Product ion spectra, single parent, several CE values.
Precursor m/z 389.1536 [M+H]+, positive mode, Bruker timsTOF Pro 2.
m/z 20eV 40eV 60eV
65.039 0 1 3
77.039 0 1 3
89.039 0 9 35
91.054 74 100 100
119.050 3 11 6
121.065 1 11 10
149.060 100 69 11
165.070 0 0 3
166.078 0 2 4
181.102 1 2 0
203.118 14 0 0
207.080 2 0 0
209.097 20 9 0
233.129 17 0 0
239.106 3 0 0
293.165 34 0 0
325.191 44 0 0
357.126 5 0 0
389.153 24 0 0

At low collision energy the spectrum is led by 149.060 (C9H9O2+); at high energy, 91.054 (C7H7+) takes over.
1. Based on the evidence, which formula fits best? C20H24N2O4S
2. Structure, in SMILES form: COCc1cccc(C(=O)N2CCN(S(=O)(=O)Cc3ccccc3)CC2)c1
